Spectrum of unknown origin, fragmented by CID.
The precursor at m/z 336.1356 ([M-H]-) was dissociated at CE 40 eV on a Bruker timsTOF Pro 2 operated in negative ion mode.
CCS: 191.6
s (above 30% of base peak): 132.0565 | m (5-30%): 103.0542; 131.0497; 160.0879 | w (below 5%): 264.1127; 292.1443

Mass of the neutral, [M-H]- basis: 336.1356 + 1.0073 = 337.1429 Da
10 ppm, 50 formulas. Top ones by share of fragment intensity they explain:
C19H19N3O3 +0.7 ppm, 100%
C13H20N7O2P +3.8 ppm, 100%
C17H24NO4P -4.2 ppm, 100%
Fragment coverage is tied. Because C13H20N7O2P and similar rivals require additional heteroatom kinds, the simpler C19H19N3O3 is chosen (+0.7 ppm; RDBE 12).
Candidate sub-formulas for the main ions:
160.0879 C9H10N3-, loss of C10H8O3
132.0565 C7H6N3-, loss of C12H12O3
131.0497 C9H7O-, loss of C10H11N3O2
103.0542 C8H7-, loss of C11H11N3O3
Taken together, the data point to 2-{2-[(1-ethyl-1H-1,3-benzodiazol-2-yl)carbamoyl]ethyl}benzoic acid (C19H19N3O3; CCn1c(NC(=O)CCc2ccccc2C(=O)O)nc2ccccc21).
